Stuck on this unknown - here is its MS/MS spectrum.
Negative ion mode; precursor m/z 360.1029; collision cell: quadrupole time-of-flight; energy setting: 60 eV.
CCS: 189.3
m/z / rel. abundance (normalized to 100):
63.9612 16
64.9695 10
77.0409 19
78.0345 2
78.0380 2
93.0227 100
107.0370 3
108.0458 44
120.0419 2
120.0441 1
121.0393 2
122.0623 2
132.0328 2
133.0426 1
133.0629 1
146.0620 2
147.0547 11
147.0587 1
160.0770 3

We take [M-H]-, so the intact neutral weighs 360.1029 + 1.0073 = 361.1102 Da.
formula_candidates=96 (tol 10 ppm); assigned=C17H19N3O4S; error=+1.5 ppm; rdbe=10
Key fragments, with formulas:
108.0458 C6H6NO-, loss of C11H12N2O3S
93.0227 C5H3NO-, loss of C12H15N2O3S
77.0409 C6H5-, loss of C11H13N3O4S
64.9695 HO2S-, loss of C17H17N3O2
63.9612 O2S-, loss of C17H18N3O2
Here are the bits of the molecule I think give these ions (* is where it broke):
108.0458 *c1ccnc(OC)c1
93.0227 *Oc1cc(*)ccn1
77.0409 *c1ccccc1
The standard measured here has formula C17H19N3O4S and structure COc1cc(CNS(=O)(=O)C2CN(C(=O)c3ccccc3)C2)ccn1.
